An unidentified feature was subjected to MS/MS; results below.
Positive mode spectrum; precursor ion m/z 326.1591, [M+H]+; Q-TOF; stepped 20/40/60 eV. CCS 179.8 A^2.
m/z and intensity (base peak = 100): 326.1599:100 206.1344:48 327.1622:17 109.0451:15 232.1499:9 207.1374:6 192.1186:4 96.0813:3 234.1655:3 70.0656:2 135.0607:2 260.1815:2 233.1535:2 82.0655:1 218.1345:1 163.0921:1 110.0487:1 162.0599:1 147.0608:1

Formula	C17H24FNO2S
Smiles	O=S1(=O)CCCC1CN1CCC(Cc2ccc(F)cc2)CC1
